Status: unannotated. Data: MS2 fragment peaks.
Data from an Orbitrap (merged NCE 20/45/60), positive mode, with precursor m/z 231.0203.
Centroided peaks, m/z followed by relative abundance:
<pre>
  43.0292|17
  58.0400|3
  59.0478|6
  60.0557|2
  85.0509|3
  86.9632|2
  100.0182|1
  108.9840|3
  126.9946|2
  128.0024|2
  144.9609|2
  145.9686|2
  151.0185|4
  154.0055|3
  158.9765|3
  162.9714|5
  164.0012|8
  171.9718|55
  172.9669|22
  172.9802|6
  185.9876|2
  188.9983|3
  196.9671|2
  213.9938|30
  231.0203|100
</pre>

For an [M+H]+ ion, the uncharged species has mass 231.0203 - 1.0073 = 230.0130 Da.
Within 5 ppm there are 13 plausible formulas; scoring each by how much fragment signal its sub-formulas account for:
C5H11ClN2O4S +0.9 ppm, 44%
C8H8Cl2N4 +1.8 ppm, 84%
C5H9Cl2FN4O -3.1 ppm, 61%
Assigned: C8H8Cl2N4; ppm error +1.8; rings + double bonds 6.
Peak-by-peak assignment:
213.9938 C8H6Cl2N3+, loss of ammonia (H3N)
172.9802 C7H5Cl2N+, loss of CH4N3
171.9718 C7H4Cl2N+, loss of CH5N3
108.9840 C6H2Cl+, loss of C2H7ClN4
85.0509 C2H5N4+, loss of C6H4Cl2
59.0478 CH5N3+, loss of C7H4Cl2N
43.0292 CH3N2+, loss of C7H6Cl2N2
Substructures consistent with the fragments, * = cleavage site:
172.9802 *N=Cc1cccc(Cl)c1Cl
171.9718 *N=Cc1cccc(Cl)c1Cl
85.0509 *C=NN=C(N)N
59.0478 *N=C(N)N
The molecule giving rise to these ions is NC(N)=NN=Cc1cccc(Cl)c1Cl (C8H8Cl2N4).
